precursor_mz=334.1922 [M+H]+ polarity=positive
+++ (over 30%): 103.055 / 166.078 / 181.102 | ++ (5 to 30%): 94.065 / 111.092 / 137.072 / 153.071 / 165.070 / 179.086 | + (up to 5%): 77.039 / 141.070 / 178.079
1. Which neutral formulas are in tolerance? C13H25ClFN7 (+1.6 ppm), C21H23N3O (+2.4 ppm), C13H24F5N3O (+2.9 ppm); 26 CHNOPSFCl formulas within 10 ppm
2. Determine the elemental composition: C21H23N3O
3. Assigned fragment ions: 181.102 C14H13+; 179.086 C14H11+; 137.072 C7H9N2O+; 103.055 C8H7+; 94.065 C6H8N+
4. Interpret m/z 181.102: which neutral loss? C7H11N3O
5. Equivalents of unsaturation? 12
6. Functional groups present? nitrile; urea; benzene ring; piperidine
7. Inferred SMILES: C(c1ccccc1)C(NC(=O)N1CCC(C#N)CC1)c1ccccc1
8. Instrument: Bruker timsTOF Pro 2
9. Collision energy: 40 eV
10. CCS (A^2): 180.7
